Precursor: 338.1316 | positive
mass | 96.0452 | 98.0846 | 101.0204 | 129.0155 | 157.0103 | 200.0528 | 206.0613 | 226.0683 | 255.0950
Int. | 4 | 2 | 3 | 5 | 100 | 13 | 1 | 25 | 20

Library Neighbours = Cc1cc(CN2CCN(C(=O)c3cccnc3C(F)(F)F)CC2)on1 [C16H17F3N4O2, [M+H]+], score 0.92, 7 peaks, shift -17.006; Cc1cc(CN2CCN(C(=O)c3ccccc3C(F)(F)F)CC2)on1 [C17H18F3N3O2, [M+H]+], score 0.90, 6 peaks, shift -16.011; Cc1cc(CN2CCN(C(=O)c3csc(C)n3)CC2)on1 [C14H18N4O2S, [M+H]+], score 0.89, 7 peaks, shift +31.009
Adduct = [M+H]+
Neutral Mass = 337.1238
Candidate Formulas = C8H19ClF3N7O2 (+0.7 ppm), C16H17F2N3O3 (+1.6 ppm), C11H18ClF2N7O (+4.1 ppm), C14H25ClNO4P (+9.9 ppm); 60 CHNOPSFCl formulas within 10 ppm
Formula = C16H17F2N3O3
Precursor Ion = C16H18F2N3O3+
Fragments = 255.0950 C12H13F2N2O2+; 226.0683 C11H10F2NO2+; 200.0528 C9H8F2NO2+; 157.0103 C7H3F2O2+; 129.0155 C6H3F2O+
Smiles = Cc1cc(CN2CCN(C(=O)c3c(F)ccc(O)c3F)CC2)on1
Name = 2,4-difluoro-3-{4-[(3-methyl-1,2-oxazol-5-yl)methyl]piperazine-1-carbonyl}phenol
Instrument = Bruker timsTOF Pro 2
Collision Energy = 40 eV
Ccs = 181.6
